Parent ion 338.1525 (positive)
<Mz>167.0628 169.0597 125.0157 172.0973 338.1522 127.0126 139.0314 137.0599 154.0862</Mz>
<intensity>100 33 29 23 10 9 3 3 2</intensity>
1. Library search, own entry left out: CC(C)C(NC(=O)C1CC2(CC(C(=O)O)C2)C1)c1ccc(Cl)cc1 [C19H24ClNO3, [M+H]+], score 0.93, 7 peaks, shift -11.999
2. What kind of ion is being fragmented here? [M+H]+
3. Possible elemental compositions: C13H21F2N3O5 (+0.9 ppm), C18H24ClNO3 (+2.2 ppm), C16H21ClFN5 (-5.1 ppm), C11H20F5N3O3 (+8.1 ppm), C16H23ClF3NO (+9.5 ppm); 49 CHNOPSFCl formulas within 10 ppm
4. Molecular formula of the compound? C18H24ClNO3
5. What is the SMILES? CC(C)C(NC(=O)C1CCC(C(=O)O)CC1)c1ccc(Cl)cc1
6. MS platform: Bruker timsTOF Pro 2
7. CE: 20 eV
8. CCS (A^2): 187.0
